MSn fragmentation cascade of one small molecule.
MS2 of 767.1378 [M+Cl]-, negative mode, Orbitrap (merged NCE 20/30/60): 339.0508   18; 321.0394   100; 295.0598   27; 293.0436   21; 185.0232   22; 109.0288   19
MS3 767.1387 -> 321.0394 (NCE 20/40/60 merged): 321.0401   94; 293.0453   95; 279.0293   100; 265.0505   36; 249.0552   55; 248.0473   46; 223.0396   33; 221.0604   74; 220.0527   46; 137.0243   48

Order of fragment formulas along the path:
C37H32ClO16- -(C19H23ClO10)-> C18H9O6-
Neutral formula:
C37H32O16
What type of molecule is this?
Phenylpropanoids and polyketides > 2-arylbenzofuran flavonoids
Structural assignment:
COC(=O)C(Cc1ccc(O)c(O)c1)OC(=O)C=Cc1ccc(O)c2c1C(C(=O)OC(Cc1ccc(O)c(O)c1)C(=O)O)C(c1ccc(O)c(O)c1)O2
Can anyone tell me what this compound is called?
9'-Methyl lithospermate B
